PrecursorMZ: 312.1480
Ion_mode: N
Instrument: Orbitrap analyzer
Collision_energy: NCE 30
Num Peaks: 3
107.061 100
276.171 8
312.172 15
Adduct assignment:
[M+Cl]-
exact_mass_neutral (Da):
277.1790
So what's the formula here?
C15H23N3O2
Write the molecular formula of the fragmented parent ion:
C15H23ClN3O2-
For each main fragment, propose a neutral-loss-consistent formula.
276.171 C15H22N3O2-; 107.061 C6H7N2-
Neutral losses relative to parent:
ClH (hydrogen chloride) to 276.171
What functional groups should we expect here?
urea, pyridine
Give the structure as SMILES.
Cc1cc(NC(=O)NC2CC(C)(C)OC2(C)C)ccn1
